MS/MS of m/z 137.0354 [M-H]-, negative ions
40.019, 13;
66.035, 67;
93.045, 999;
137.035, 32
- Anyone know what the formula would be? C6H6N2O2
- Product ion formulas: 93.045 C5H5N2-
- Is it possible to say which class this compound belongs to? Azoles / Imidazoles
- Structure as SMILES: O=C(O)C=Cc1cnc[nH]1
- Name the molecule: urocanic acid
- Documented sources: Homo sapiens
- MS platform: Orbitrap ID-X
- Collision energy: NCE 30%
